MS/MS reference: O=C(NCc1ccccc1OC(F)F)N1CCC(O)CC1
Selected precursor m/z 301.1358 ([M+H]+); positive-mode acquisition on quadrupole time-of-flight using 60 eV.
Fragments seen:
strong (>30%): 109.0452 [C7H6F+] 107.0497 [C7H7O+] 83.0291
medium (5-30%): 84.0808 [C5H10N+] 79.0542 [C6H7+] 77.0381 [C6H5+]
weak (<5%): 134.0596 [C8H8NO+] 91.0550 89.0385 [C7H5+] 82.0651 [C5H8N+] 67.0542 [C5H7+]
CCS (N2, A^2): 165.9
